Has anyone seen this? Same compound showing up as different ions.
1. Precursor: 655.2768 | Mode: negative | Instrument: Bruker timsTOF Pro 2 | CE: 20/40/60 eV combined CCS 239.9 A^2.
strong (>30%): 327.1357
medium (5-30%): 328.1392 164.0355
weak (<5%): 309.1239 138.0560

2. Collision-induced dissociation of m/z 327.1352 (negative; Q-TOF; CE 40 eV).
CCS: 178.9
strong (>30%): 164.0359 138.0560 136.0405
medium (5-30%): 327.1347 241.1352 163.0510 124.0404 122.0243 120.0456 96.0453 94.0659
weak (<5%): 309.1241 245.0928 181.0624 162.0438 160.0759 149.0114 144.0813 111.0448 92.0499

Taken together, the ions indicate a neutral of 328.1420 from 655.2768 as [2M-H]-, 328.1425 from 327.1352 as [M-H]-.
1. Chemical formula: C18H20N2O4
2. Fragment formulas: from the [2M-H]- precursor, 327.1357 C18H19N2O4-; 164.0355 C8H6NO3-
3. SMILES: Cc1cc(O)cc(=O)n1CC(=O)NC1c2ccccc2CCC1O
